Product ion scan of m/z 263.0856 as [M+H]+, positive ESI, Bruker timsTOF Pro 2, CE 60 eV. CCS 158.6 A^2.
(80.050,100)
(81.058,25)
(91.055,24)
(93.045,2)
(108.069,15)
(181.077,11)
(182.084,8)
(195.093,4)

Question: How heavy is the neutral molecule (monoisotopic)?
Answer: 262.0776
Question: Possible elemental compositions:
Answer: C13H11F5 (+0.9 ppm), C13H14N2O2S (+2.8 ppm), C10H12F6O (-3.5 ppm); 32 CHNOPSFCl formulas within 10 ppm
Question: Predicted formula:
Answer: C13H14N2O2S
Question: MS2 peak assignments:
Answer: 108.069 C6H8N2+; 91.055 C7H7+; 80.050 C5H6N+
Question: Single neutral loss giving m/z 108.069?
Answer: C7H7O2S
Question: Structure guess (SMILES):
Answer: Cc1ccc(S(=O)(=O)Nc2cc(C)ccn2)cc1
